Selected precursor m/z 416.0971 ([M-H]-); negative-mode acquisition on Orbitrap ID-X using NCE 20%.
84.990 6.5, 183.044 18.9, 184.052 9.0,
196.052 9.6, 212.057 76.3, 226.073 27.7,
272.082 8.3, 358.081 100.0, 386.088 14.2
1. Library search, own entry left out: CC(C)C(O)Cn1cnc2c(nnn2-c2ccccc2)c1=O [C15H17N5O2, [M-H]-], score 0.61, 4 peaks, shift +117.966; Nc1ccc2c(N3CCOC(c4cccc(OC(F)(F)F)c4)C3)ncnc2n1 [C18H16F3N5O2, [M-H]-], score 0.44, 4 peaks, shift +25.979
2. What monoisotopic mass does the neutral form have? 417.1049
3. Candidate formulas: C10H24F4N5O2PS2 (-0.3 ppm), C19H14F3N5O3 (-1.2 ppm), C18H21F2NO6S (-3.3 ppm), C12H19F4N7OS2 (+3.6 ppm); 103 CHNOPSFCl formulas within 5 ppm
4. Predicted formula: C19H14F3N5O3
5. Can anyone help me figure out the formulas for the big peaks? 226.073 C11H8N5O-, 212.057 C10H6N5O-, 84.990 CF3O-
6. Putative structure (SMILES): O=c1c2nnn(-c3ccccc3)c2ncn1CC(O)c1ccc(OC(F)(F)F)cc1
